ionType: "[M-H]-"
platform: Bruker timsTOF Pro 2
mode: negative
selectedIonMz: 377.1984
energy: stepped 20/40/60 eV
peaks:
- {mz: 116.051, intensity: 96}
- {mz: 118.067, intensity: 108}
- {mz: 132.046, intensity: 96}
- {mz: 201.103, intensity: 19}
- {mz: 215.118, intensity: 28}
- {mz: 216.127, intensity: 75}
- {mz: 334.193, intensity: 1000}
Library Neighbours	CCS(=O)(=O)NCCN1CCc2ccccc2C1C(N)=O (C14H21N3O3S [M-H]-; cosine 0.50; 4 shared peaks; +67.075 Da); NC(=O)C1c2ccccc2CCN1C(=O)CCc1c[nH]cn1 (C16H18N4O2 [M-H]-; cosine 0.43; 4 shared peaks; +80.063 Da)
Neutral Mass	378.2056
Formula	C22H26N4O2
Fragments	334.193 C21H24N3O-, 216.127 C13H16N2O-, 132.046 C8H6NO-, 118.067 C8H8N-, 116.051 C8H6N-
Rdbe	12
Smiles	NC(=O)N1CCC(C(=O)Nc2ccccc2CN2CCc3ccccc32)CC1
Name	N4-{2-[(2,3-dihydro-1H-indol-1-yl)methyl]phenyl}piperidine-1,4-dicarboxamide
